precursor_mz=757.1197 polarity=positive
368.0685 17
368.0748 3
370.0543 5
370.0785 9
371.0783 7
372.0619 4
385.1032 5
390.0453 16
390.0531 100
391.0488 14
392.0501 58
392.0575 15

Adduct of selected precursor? [2M+Na]+. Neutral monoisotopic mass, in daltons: 367.0645. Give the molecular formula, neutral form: C17H18ClNO4S. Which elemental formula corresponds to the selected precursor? C34H36Cl2N2NaO8S2+. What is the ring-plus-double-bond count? 9. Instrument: Bruker timsTOF Pro 2. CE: 20 eV. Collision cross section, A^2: 257.8.
